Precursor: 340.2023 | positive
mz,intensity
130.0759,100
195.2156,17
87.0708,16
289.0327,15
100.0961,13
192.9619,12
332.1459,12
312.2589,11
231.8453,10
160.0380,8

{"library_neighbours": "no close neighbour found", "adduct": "[M+NH4]+", "candidate_formulas": "C20H22N2O2 (+1.1 ppm), C14H27ClN2O4 (+7.9 ppm), C17H26N2O2S (-9.4 ppm); 28 CHNOPSFCl formulas within 10 ppm", "formula": "C20H22N2O2", "fragments": "160.0380 C9H6NO2+, 130.0759 C10H10+", "smiles": "C(=O)(NC)c1cccc(NC(=O)C2(C)CCCc3ccccc32)c1", "name": "1-methyl-N-[3-(methylcarbamoyl)phenyl]-1,2,3,4-tetrahydronaphthalene-1-carboxamide", "instrument": "Bruker timsTOF Pro 2", "collision_energy": "60 eV", "ccs": "273.3"}
